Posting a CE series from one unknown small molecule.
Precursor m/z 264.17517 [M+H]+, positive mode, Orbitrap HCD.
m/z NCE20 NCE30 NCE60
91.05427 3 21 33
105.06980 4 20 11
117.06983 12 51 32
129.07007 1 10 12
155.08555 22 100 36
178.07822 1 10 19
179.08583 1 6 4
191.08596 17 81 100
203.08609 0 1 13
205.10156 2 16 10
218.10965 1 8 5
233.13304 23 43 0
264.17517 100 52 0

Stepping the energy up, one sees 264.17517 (C19H22N+) lose its lead to 191.08596 (C15H11+).
Fragments: 233.13304 C18H17+; 205.10156 C16H13+; 203.08609 C16H11+; 191.08596 C15H11+; 178.07822 C14H10+; 155.08555 C12H11+; 129.07007 C10H9+; 117.06983 C9H9+
Formula: C19H21N
Smiles: C1=Cc2ccccc2C(CCCNC)c2ccccc21
Name: protriptyline
